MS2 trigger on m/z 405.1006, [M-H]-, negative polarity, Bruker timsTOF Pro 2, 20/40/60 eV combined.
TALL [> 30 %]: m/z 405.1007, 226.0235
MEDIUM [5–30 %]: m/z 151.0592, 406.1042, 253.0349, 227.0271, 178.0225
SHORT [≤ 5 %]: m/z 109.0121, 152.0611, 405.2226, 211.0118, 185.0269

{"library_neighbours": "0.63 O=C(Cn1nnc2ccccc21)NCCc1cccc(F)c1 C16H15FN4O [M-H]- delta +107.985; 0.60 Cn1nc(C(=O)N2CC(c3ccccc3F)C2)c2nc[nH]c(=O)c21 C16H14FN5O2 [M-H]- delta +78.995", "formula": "C19H17F3N4OS", "smiles": "CC1CCc2sc(C(=O)Nc3ccc(-n4cncn4)cc3C(F)(F)F)cc2C1"}
